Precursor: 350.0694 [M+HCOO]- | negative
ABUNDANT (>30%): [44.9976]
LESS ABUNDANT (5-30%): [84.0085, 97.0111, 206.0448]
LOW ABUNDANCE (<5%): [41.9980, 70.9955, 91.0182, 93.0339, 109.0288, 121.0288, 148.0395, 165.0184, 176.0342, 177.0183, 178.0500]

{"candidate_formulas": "C10H15F4NO3S (+1.0 ppm), C8H10ClF2N9 (-1.2 ppm), C15H15NO4S (-3.2 ppm); 27 CHNOPSFCl formulas within 5 ppm", "formula": "C15H15NO4S", "fragments": "206.0448 C10H8NO4-, 148.0395 C8H6NO2-, 109.0288 C6H5O2-, 97.0111 C5H5S-, 91.0182 C6H3O-, 84.0085 C3H2NO2-, 44.9976 CHO2-, 41.9980 CNO-", "smiles": "Cc1ccsc1C(O)CNC(=O)c1ccc2c(c1)OCO2", "instrument": "Orbitrap ID-X", "collision_energy": "NCE 60%"}
